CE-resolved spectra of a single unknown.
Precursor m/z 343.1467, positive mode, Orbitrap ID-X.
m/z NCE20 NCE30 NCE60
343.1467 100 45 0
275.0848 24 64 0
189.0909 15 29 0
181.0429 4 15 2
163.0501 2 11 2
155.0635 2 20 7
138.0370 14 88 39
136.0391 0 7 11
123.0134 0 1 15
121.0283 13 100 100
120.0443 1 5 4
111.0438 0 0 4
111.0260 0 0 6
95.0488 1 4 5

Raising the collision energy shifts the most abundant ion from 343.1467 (C19H23N2O2S+) to 121.0283 (C7H5O2+).
1. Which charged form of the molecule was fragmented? [M+H]+
2. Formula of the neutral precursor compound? C19H22N2O2S
3. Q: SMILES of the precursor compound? CCc1ccc(C=NNC(=O)c2ccc(OC3CCCC3)cc2)s1
